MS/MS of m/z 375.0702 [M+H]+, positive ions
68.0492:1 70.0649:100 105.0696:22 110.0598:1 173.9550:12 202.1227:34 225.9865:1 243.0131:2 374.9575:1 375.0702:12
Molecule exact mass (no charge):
374.0630
From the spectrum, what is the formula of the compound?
C18H19BrN2O2
Functional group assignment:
amide; benzene ring; pyridine; pyrrolidine; aryl bromide
Structure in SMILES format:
Cc1cccc(CC(=O)N2CCC(Oc3ncccc3Br)C2)c1
MS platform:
Orbitrap ID-X
Which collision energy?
stepped or merged NCE 20/30/60
